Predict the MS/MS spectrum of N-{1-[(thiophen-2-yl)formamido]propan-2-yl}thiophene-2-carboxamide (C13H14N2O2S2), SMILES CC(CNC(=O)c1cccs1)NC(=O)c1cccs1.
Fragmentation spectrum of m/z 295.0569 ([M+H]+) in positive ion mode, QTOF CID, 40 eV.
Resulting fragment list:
m/z 82.9951 [2], 110.0067 [3], 110.9904 [100], 112.9861 [4], 167.0644 [10], 168.0483 [8].
